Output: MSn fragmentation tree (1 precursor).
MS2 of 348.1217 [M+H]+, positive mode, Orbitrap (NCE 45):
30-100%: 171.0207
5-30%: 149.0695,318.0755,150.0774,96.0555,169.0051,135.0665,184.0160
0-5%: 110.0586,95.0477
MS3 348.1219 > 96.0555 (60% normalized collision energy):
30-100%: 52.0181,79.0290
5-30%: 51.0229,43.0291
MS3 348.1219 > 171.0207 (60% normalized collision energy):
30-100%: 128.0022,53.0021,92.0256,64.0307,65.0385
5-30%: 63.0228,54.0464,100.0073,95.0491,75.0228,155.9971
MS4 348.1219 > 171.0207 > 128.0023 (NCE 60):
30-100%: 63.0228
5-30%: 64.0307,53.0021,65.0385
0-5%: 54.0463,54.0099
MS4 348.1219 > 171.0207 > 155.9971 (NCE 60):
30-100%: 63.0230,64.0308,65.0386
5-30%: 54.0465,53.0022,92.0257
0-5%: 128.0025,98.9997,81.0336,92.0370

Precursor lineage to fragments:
C16H19ClN5O2+ -(C8H11N5)-> C8H8ClO2+ -(C2H3O)-> C6H5ClO+
C16H19ClN5O2+ -(C8H11N5)-> C8H8ClO2+ -(CH3)-> C7H5ClO2+
Deduce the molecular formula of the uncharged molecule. C16H18ClN5O2
Tentative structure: CCOc1c(Cl)cc(CNc2ccc3nc(C)nn3n2)cc1OC
